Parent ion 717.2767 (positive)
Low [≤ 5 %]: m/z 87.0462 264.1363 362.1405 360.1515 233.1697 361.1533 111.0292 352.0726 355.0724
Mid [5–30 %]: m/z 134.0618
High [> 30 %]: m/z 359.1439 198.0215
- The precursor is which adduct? [2M+H]+
- Determine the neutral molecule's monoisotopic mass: 358.1351
- Composition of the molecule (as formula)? C19H22N2O3S
- Unsaturation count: 10
- Contained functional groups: amide, sulfonamide, benzene ring
- Please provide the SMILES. CNS(=O)(=O)c1ccc(C(=O)N2CC(C(C)C)c3ccccc32)cc1
- Instrument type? Bruker timsTOF Pro 2
- Energy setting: 60 eV
- Collision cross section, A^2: 260.9
